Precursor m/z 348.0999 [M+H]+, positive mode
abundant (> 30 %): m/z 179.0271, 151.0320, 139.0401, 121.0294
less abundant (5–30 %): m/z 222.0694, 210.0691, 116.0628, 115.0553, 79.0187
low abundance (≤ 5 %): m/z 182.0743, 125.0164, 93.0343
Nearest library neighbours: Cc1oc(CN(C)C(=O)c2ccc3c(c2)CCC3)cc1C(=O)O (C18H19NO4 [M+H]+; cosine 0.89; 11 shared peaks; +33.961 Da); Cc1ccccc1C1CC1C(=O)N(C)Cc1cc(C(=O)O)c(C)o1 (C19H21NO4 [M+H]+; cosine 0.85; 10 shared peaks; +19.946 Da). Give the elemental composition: C18H18ClNO4. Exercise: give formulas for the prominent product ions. 179.0271 C10H8ClO+; 151.0320 C9H8Cl+; 139.0401 C7H7O3+; 121.0294 C7H5O2+; 116.0628 C9H8+. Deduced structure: Cc1oc(CN(C)C(=O)C2(c3cccc(Cl)c3)CC2)cc1C(=O)O. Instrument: Bruker timsTOF Pro 2. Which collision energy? 20/40/60 eV combined. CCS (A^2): 181.8.
